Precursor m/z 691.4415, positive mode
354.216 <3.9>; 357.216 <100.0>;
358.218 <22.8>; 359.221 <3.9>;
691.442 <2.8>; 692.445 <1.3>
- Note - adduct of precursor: [2M+Na]+
- Candidate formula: C19H30N2O3
- Fragment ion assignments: 357.216 C19H30N2NaO3+
- MS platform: Bruker timsTOF Pro 2
- Energy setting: 20/40/60 eV combined
- CCS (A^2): 270.4
